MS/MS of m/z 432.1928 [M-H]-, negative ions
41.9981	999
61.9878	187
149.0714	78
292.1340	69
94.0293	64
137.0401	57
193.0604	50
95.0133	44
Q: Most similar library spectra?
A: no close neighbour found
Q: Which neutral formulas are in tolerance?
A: C25H27N3O4 (-0.2 ppm), C16H36ClN3O6S (-2.9 ppm), C14H29F2N5O8 (+3.8 ppm), C15H28ClF4N7O (+4.8 ppm); 66 CHNOPSFCl formulas within 5 ppm
Q: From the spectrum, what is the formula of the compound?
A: C25H27N3O4
Q: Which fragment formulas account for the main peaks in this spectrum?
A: 292.1340 C19H18NO2-; 149.0714 C8H9N2O-; 137.0401 C11H5-; 94.0293 C5H4NO-; 41.9981 CNO-
Q: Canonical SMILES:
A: CC1Cc2cc(-c3ccc(CNC(=O)C4CCC5(CC4)NC(=O)NC5=O)cc3)ccc2O1
Q: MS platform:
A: Orbitrap ID-X
Q: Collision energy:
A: NCE 60
